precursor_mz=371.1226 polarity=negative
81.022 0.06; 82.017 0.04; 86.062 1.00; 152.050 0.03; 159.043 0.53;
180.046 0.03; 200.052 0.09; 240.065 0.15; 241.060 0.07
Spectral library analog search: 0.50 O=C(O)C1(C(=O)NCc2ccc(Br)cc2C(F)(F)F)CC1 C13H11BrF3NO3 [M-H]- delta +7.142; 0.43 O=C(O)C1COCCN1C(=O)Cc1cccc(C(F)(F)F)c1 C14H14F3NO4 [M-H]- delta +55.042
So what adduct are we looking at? [M-H]-
Neutral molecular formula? C17H19F3N2O4
Identify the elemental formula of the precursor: C17H18F3N2O4-
Fragment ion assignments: 241.060 C11H8F3N2O-, 240.065 C12H9F3NO-, 200.052 C12H7FNO-, 159.043 C8H6F3-, 86.062 C4H8NO-, 81.022 C4H3NO-
Best-matching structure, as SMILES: CC(C)(C(=O)O)C(=O)NC1CC(=O)N(Cc2ccccc2C(F)(F)F)C1
MS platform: Bruker timsTOF Pro 2
Energy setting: 40 eV
Collision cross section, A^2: 179.9
